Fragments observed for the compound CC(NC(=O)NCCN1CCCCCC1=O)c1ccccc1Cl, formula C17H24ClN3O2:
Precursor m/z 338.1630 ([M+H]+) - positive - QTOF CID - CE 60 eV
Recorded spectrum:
tall: 103.055 [C8H7+]; 140.108 [C8H14NO+]. medium: 69.070 [C5H9+]; 77.039 [C6H5+]; 98.061 [C5H8NO+]; 99.056 [C4H7N2O+]; 112.113 [C7H14N+]; 139.032 [C8H8Cl+]. short: 79.055 [C6H7+]; 87.055 [C3H7N2O+]; 97.065 [C6H9O+].
CCS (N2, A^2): 181.3
